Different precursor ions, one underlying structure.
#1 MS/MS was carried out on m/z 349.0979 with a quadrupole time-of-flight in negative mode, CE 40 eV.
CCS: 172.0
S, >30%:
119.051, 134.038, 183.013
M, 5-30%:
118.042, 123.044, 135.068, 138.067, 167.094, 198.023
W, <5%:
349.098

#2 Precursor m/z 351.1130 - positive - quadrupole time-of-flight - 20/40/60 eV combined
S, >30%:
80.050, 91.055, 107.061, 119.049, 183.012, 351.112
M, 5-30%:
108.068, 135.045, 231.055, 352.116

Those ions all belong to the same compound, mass 350.1052 from 349.0979 as [M-H]-, 350.1057 from 351.1130 as [M+H]+.
Question: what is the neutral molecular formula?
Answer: C15H18N4O4S
Question: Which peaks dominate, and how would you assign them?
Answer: from the [M+H]+ precursor, 183.012 C8H7O3S+, 119.049 C8H7O+, 107.061 C6H7N2+, 91.055 C7H7+, 80.050 C5H6N+
Question: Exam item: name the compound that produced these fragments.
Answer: 4-[(3S,4S)-1-(2,3-dihydro-1-benzofuran-7-sulfonyl)-4-methoxypyrrolidin-3-yl]-1H-1,2,3-triazole
Question: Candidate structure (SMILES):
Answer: C1(c2c[nH]nn2)CN(S(=O)(=O)c2cccc3c2OCC3)CC1OC
